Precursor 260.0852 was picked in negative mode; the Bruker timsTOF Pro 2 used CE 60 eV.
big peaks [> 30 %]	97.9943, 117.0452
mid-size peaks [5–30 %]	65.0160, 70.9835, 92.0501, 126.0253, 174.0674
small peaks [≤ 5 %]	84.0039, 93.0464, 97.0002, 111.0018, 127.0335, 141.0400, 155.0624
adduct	[M-H]-
formula	C13H15N3OS
smiles	CCc1csc(NC(=O)CNc2ccccc2)n1
